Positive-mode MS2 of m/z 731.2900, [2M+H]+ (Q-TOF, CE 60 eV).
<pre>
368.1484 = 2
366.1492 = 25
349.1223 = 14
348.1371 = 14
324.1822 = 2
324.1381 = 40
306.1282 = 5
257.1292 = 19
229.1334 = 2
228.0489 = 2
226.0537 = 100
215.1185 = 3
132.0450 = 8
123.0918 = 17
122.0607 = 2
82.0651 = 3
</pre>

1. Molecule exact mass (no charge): 365.1409
2. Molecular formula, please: C17H23N3O4S
3. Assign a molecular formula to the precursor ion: C34H47N6O8S2+
4. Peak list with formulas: 257.1292 C15H17N2O2+, 226.0537 C10H12NO3S+, 123.0918 C7H11N2+
5. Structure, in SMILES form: O=S(=O)(CC)NCc1ccc(C(=O)N2C3CCC2CC(=O)NC3)cc1
6. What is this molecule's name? N-[(4-{4-oxo-3,9-diazabicyclo[4.2.1]nonane-9-carbonyl}phenyl)methyl]ethane-1-sulfonamide
